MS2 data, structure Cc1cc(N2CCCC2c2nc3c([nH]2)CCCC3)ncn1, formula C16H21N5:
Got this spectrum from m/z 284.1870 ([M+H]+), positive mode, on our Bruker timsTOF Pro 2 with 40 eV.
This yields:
+, ≤ 5 % | 79.0546 / 96.0809 / 110.0715 [C5H8N3+] / 160.1001 [C10H12N2+]
++, 5–30 % | 147.0923 [C9H11N2+] / 162.1034 [C9H12N3+]
+++, > 30 % | 175.1238 [C11H15N2+]
Ion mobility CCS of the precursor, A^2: 170.3
